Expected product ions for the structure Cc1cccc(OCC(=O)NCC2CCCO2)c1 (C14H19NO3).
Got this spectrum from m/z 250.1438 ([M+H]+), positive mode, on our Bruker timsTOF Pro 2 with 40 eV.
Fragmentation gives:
Minor, up to 5%: 84.058 [C5H8O+] / 85.066 [C5H9O+]. Intermediate, 5 to 30%: 77.040 [C6H5+] / 93.071 [C7H9+] / 109.066 [C7H9O+]. Dominant, over 30%: 91.055 [C7H7+] / 121.065 [C8H9O+].
Collision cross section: 162.2
